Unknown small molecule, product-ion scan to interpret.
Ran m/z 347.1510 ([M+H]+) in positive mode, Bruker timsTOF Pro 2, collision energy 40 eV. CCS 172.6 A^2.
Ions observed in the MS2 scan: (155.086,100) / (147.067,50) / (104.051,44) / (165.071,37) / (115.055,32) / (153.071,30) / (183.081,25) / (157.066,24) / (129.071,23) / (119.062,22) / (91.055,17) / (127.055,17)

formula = C20H18N4O2
name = 1-(naphthalen-1-yloxy)-3-(5-phenyl-2H-1,2,3,4-tetrazol-2-yl)propan-2-ol
smiles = OC(COc1cccc2ccccc12)Cn1nnc(-c2ccccc2)n1
